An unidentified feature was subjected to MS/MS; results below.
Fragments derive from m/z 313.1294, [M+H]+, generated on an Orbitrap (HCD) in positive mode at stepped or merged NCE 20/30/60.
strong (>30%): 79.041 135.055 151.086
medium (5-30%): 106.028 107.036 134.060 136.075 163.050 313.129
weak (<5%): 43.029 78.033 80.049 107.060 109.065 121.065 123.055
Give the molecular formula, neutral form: C16H16N4O3. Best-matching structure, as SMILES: COc1ccc(C=NNC(=O)CNC(=O)c2ccncc2)cc1.
